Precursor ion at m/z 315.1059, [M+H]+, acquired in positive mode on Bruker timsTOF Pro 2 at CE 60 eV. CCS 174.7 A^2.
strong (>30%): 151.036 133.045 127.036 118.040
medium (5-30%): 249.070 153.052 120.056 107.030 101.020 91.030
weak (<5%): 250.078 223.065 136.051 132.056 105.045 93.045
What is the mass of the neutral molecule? 314.0979. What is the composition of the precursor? C16H13F2N4O+. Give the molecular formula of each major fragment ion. 153.052 C9H7F2+; 151.036 C9H5F2+; 133.045 C9H6F+; 127.036 C7H5F2+; 120.056 C6H6N3+; 118.040 C6H4N3+; 107.030 C7H4F+. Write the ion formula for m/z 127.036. C7H5F2+. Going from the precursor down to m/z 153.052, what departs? C7H6N4O. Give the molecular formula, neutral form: C16H12F2N4O. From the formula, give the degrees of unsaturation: 12. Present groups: amide, benzene ring, imidazole, aryl fluoride. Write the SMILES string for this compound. O=C(NC1CC1c1ccc(F)cc1F)c1nccn2ccnc12.
